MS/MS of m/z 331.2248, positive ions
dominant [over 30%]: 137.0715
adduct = [M+H]+
neutral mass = 330.2168
formula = C17H26N6O
groups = amide, piperidine, pyrazole
smiles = Cc1nn(C)c(C)c1C(=O)N1CCCC(c2nncn2C(C)C)C1
instrument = Bruker timsTOF Pro 2
collision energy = 40 eV
ccs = 180.7
